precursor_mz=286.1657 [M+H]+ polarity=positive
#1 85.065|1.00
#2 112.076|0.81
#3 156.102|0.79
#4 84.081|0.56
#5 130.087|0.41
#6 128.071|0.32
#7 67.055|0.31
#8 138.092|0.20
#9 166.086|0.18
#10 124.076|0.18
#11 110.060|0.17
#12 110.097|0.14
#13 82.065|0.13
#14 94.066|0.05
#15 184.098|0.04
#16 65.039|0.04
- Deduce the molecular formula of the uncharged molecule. C14H23NO5
- Enter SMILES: CC(OCC1CCCO1)C(=O)N1CCCC(C(=O)O)C1
- Which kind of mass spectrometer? Bruker timsTOF Pro 2
- Which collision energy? 40 eV
- Collision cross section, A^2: 161.7
